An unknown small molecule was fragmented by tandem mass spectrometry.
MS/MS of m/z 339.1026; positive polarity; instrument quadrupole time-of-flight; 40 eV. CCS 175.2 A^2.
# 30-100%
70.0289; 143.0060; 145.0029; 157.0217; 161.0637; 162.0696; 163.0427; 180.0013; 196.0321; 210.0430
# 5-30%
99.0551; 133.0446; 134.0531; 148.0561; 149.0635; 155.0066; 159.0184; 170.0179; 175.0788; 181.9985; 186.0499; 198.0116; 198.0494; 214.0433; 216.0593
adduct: [M+H]+
precursor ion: C15H17ClFN4O2+
fragments: 214.0433 C10H10ClFNO+; 196.0321 C10H8ClFN+; 180.0013 C9H4ClFN+; 170.0179 C8H6ClFN+; 161.0637 C10H8FN+; 157.0217 C8H7ClF+; 143.0060 C7H5ClF+; 70.0289 C3H4NO+
formula: C15H16ClFN4O2
smiles: CCn1nncc1C(=O)N1CCOC(c2ccc(F)cc2Cl)C1
